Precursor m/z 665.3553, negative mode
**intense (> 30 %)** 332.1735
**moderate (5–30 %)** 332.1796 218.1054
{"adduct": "[2M-H]-", "formula": "C16H23N5O3", "precursor_ion": "C32H45N10O6-", "fragments": "332.1735 C16H22N5O3-; 218.1054 C10H12N5O-", "smiles": "Cc1nn(C)c(C)c1-c1cc(C(=O)NCCC(=O)OC(C)C)[nH]n1", "instrument": "Bruker timsTOF Pro 2", "collision_energy": "20 eV", "ccs": "262.8"}
